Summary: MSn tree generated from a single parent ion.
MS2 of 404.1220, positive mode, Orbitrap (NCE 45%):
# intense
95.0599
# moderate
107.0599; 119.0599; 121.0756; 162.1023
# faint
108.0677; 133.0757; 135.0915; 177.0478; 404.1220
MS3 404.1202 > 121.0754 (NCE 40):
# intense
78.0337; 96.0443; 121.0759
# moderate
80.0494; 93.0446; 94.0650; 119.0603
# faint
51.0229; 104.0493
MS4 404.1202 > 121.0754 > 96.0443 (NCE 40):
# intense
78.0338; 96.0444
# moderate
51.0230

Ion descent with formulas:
C18H22N5O2S2+ -(C11H13N3O2S2)-> C7H9N2+
- In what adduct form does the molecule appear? [M+H]+
- Predicted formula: C18H21N5O2S2
- Any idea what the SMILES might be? CCn1nccc1-c1csc(S(=O)(=O)N2CCN(c3ccccn3)CC2)c1
- Name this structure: 1-{[4-(1-ETHYL-1H-PYRAZOL-5-YL)THIOPHEN-2-YL]SULFONYL}-4-(PYRIDIN-2-YL)PIPERAZINE
